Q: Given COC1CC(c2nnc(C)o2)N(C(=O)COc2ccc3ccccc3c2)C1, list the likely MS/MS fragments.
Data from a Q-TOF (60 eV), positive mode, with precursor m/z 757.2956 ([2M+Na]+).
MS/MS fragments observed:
**intense, > 30 %** 390.143
**moderate, 5–30 %** 206.090, 216.075
**faint, ≤ 5 %** 247.087
CCS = 263.4
